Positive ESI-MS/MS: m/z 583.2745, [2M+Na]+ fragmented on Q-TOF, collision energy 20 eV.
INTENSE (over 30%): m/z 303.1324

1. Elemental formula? C14H20N2O4
